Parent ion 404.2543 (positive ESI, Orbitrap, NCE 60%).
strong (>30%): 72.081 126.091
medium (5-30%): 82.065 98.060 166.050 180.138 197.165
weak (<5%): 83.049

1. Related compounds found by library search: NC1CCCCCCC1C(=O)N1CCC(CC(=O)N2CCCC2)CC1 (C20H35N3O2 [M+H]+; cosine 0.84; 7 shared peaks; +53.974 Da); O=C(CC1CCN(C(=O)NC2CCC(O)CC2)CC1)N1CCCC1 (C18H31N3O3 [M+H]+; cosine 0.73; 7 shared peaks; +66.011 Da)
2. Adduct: [M+H]+
3. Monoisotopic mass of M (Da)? 403.2471
4. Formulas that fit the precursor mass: C22H33N3O4 (-0.2 ppm), C12H31F2N9O4 (+0.8 ppm), C15H30F5N7 (-3.1 ppm), C23H29N7 (-3.5 ppm), C20H38NO5P (-4.3 ppm); 25 CHNOPSFCl formulas within 5 ppm
5. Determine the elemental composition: C22H33N3O4
6. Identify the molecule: PROPAN-2-YL 2,4-DIMETHYL-5-{4-[2-OXO-2-(PYRROLIDIN-1-YL)ETHYL]PIPERIDINE-1-CARBONYL}-1H-PYRROLE-3-CARBOXYLATE
7. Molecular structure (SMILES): Cc1[nH]c(C(=O)N2CCC(CC(=O)N3CCCC3)CC2)c(C)c1C(=O)OC(C)C
